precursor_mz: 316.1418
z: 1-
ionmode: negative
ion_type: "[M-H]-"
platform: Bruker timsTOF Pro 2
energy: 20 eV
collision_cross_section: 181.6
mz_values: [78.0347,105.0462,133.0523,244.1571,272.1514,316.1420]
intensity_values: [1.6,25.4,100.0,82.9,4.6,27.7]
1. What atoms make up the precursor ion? C15H18N5O3-
2. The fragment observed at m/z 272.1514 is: C14H18N5O-
3. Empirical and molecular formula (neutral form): C15H19N5O3
4. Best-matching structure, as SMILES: n1nc2c(C(=O)N(CC(=O)O)C3CCCCC3)ccnc2n1C
